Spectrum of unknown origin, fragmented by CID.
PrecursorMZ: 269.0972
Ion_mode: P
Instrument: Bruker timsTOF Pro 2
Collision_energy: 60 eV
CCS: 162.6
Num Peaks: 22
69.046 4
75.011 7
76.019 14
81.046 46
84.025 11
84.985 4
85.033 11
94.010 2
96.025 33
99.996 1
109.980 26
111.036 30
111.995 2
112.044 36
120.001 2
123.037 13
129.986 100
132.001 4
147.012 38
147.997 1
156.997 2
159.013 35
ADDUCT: [M+H]+
FORMULA: C12H14ClFN4
SMILES: CC(C)n1cc(CNc2ncc(F)cc2Cl)cn1
NAME: 3-chloro-5-fluoro-N-{[1-(propan-2-yl)-1H-pyrazol-4-yl]methyl}pyridin-2-amine
